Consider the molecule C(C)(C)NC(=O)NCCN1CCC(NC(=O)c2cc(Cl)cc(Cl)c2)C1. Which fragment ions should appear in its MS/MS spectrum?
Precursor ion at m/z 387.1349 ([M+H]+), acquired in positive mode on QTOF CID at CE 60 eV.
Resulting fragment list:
| m/z | rel. int. | ion |
|---|---|---|
| 70.0285 | 5 | C3H4NO+ |
| 70.0651 | 7 | C4H8N+ |
| 87.0553 | 100 | C3H7N2O+ |
| 96.0810 | 67 | C6H10N+ |
| 99.0556 | 13 | C4H7N2O+ |
| 129.1027 | 36 | C6H13N2O+ |
| 139.0873 | 16 | C7H11N2O+ |
| 144.9612 | 26 | C6H3Cl2+ |
| 172.9562 | 66 | C7H3Cl2O+ |
